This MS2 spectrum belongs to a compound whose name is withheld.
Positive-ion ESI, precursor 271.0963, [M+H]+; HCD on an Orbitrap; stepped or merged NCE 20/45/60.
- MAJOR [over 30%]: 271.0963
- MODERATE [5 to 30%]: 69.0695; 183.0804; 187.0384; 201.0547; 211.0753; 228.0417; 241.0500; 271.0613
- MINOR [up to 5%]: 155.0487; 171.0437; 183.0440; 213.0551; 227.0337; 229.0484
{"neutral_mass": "270.0892", "fragments": "211.0753 C14H11O2+; 187.0384 C11H7O3+; 69.0695 C5H9+", "formula": "C16H14O4", "class": "Phenylpropanoids and polyketides / Coumarins and derivatives", "name": "Alloimperatorin", "smiles": "CC(C)=CCc1c2ccoc2c(O)c2oc(=O)ccc12", "reported_from": "Angelica dahurica"}
